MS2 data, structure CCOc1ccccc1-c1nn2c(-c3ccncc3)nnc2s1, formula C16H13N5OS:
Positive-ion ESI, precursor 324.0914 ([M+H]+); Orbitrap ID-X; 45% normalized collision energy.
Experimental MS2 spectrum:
abundant: 105.0446
less abundant: 295.0535 [C14H9N5OS+], 296.0614 [C14H10N5OS+], 324.0926 [C16H14N5OS+]
low abundance: 267.0568, 268.0659 [C13H10N5S+]
